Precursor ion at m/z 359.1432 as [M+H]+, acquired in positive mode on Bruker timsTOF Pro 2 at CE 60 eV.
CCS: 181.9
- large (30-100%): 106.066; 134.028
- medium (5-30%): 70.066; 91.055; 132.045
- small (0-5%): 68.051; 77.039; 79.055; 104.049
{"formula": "C19H22N2O3S", "smiles": "O=C(CCN1CCCS1(=O)=O)Nc1ccccc1Cc1ccccc1", "name": "N-(2-benzylphenyl)-3-(1,1-dioxo-1lambda6,2-thiazolidin-2-yl)propanamide"}
